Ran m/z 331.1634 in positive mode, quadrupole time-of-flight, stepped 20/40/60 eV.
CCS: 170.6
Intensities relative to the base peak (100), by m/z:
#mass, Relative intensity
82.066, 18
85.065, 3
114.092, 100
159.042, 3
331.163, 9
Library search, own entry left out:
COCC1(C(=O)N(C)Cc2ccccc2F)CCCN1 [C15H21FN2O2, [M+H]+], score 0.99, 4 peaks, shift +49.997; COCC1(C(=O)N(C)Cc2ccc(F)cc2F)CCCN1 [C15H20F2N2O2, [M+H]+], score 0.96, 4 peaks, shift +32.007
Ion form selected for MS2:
[M+H]+
Candidate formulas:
C16H21F3N2O2 (+1.9 ppm), C19H20F2N2O (+5.3 ppm), C9H18F4N8O (+6.5 ppm), C11H19F5N6 (-9.1 ppm); 46 CHNOPSFCl formulas within 10 ppm
Empirical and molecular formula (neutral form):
C16H21F3N2O2
2D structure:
COCC1(C(=O)N(C)Cc2ccccc2C(F)(F)F)CCCN1
